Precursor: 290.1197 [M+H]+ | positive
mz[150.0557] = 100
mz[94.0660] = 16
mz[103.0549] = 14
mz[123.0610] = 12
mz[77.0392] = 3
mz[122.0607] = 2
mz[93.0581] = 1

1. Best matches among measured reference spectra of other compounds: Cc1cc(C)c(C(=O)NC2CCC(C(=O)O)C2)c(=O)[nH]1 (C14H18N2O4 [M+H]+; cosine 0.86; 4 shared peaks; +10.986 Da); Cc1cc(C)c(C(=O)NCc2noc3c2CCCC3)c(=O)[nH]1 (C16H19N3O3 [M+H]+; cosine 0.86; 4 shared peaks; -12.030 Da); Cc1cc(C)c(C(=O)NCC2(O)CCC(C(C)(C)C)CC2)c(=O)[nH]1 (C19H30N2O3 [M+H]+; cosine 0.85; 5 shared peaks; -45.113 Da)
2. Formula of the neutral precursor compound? C16H16FNO3
3. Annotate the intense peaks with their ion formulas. 123.0610 C8H8F+
4. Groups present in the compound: ester; benzene ring; pyridine; aryl fluoride
5. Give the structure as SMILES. Cc1cc(C)c(C(=O)OCCc2ccccc2F)c(=O)[nH]1
6. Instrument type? Bruker timsTOF Pro 2
7. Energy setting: 40 eV
8. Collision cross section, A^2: 160.7
